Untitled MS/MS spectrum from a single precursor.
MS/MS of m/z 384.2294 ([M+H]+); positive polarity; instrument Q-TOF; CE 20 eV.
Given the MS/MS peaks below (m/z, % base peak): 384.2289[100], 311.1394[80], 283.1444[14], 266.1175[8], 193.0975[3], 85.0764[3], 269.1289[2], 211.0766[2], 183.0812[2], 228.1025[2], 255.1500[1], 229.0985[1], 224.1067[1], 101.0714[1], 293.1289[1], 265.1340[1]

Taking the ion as [M+H]+, the neutral mass is 384.2294 - 1.0073 = 383.2221 Da.
Candidate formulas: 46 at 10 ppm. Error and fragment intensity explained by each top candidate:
C15H29N9OS +1.4 ppm, 97%
C14H31ClFN7O2 +2.5 ppm, 93%
C22H29N3O3 +3.2 ppm, 99%
C17H30ClN7O +5.4 ppm, 94%
C15H26FN9O2 +7.2 ppm, 93%
Most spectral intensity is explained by C22H29N3O3; it sits at +3.2 ppm with RDBE 10.
Subformula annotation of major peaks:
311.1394 C18H19N2O3+, loss of diethylamine (C4H11N)
283.1444 C17H19N2O2+, loss of C5H11NO
266.1175 C17H16NO2+, loss of C5H14N2O
Suggested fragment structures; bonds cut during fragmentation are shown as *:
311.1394 *Cc1ccc(C(=O)N2CCCNC(=O)C2Cc2ccccc2)o1
In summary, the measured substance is CCN(CC)Cc1ccc(C(=O)N2CCCNC(=O)C2Cc2ccccc2)o1, of composition C22H29N3O3.
Any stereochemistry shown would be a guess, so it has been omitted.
